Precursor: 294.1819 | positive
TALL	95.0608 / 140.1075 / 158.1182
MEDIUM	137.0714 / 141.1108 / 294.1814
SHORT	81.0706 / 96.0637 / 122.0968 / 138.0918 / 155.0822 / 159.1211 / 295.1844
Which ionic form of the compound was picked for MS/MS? [M+H]+. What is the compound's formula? C15H23N3O3. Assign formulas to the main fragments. 158.1182 C8H16NO2+, 140.1075 C8H14NO+, 95.0608 C5H7N2+. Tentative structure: Cn1cc(CCC(=O)N2CCCCC2CCC(=O)O)cn1. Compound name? 3-{1-[3-(1-methyl-1H-pyrazol-4-yl)propanoyl]piperidin-2-yl}propanoic acid. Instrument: Bruker timsTOF Pro 2. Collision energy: stepped 20/40/60 eV. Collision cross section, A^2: 166.0.
